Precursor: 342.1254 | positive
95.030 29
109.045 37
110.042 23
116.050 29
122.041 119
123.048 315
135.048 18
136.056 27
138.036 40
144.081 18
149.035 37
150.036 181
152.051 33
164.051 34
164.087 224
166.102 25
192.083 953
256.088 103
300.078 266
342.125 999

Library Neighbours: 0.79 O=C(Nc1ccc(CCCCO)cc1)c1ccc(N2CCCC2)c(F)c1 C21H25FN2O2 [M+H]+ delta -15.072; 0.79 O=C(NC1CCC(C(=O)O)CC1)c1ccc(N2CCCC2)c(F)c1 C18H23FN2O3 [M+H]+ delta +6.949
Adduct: [M+H]+
Candidate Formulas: C18H16FN3O3 (+1.6 ppm), C13H19N5O4S (+6.9 ppm), C15H20FN3O3S (-8.3 ppm), C11H21FN3O6P (+8.6 ppm), C15H17F6NO (-9.7 ppm); 63 CHNOPSFCl formulas within 10 ppm
Formula: C18H16FN3O3
Fragments: 300.078 C15H11FN3O3+, 192.083 C11H11FNO+, 164.087 C10H11FN+, 150.036 C8H5FNO+, 123.048 C7H6FN+
Smiles: O=C(Nc1ccc2oc(=O)[nH]c2c1)c1ccc(N2CCCC2)c(F)c1
Instrument: Bruker timsTOF Pro 2
Collision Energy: 20/40/60 eV combined
Ccs: 192.4
